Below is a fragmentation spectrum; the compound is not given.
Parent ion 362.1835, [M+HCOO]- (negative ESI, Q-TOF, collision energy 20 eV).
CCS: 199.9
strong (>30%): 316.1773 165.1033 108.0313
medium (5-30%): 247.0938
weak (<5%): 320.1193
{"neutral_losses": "CH2O2 (formic acid from the adduct) to 316.1773", "formula": "C16H23N5O2", "smiles": "N(C(=O)NCc1cnn(C)c1C)c1ccc(OCC(C)C)nc1"}
